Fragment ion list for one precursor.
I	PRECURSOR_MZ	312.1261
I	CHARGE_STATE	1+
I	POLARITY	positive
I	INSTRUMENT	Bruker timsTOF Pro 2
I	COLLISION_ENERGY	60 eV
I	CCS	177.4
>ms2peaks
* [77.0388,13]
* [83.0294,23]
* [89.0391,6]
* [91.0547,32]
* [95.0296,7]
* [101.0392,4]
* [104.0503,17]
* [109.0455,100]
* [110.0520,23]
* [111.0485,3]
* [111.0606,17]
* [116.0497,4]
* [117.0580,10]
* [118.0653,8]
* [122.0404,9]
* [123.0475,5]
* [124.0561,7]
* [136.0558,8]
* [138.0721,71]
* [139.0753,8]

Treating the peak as [M+H]+ leaves a neutral of 312.1261 - 1.0073 = 311.1188 Da.
Accurate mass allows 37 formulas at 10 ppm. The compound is C16H14FN5O (+1.9 ppm, 12 rings plus double bonds).
Key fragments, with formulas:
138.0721 C8H9FN+, loss of C8H6N4O
136.0558 C8H7FN+, loss of C8H8N4O
122.0404 C7H5FN+, loss of C9H10N4O
118.0653 C8H8N+, loss of C8H7FN4O
111.0606 C7H8F+, loss of C9H7N5O
109.0455 C7H6F+, loss of C9H9N5O; fluorobenzyl
95.0296 C6H4F+, loss of C10H11N5O
91.0547 C7H7+, loss of C9H8FN5O
77.0388 C6H5+, loss of C10H10FN5O; phenyl
Substructures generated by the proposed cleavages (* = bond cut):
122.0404 *Nc1cc(F)ccc1C
111.0606 *c1cc(F)ccc1C
109.0455 *c1cc(F)ccc1C
95.0296 *c1ccc(F)cc1*
The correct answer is N-(5-fluoro-2-methylphenyl)-2-(5-phenyl-2H-1,2,3,4-tetrazol-2-yl)acetamide, C16H14FN5O, SMILES Cc1ccc(F)cc1NC(=O)Cn1nnc(-c2ccccc2)n1.
